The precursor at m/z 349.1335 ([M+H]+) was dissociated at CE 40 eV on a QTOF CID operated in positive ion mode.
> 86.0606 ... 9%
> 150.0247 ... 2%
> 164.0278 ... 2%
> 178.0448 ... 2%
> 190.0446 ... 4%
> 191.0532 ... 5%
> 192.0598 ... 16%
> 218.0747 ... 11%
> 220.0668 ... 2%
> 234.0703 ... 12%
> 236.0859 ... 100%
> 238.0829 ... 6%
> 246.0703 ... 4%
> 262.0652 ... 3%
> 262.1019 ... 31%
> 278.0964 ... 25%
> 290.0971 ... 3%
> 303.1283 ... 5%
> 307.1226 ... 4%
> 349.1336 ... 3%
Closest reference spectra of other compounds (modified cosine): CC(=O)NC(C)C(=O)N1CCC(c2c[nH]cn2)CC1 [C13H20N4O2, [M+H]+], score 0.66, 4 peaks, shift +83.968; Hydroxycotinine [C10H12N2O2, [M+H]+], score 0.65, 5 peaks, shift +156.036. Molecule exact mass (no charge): 348.1256. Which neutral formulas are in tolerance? C10H19F3N4O6 (+1.6 ppm), C16H20N4O3S (+1.8 ppm), C10H21N8O2PS (+4.7 ppm), C8H19ClF2N8O3 (+7.3 ppm); 88 CHNOPSFCl formulas within 10 ppm. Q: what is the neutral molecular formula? C16H20N4O3S. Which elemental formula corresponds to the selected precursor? C16H21N4O3S+. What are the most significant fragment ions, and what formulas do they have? 278.0964 C13H16N3O2S+; 262.1019 C13H16N3OS+; 236.0859 C11H14N3OS+. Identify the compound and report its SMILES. CC(=O)NC(C)C(=O)Nc1ccc2nc(N3CCOCC3)sc2c1. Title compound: 2-acetamido-N-[2-(morpholin-4-yl)-1,3-benzothiazol-6-yl]propanamide.
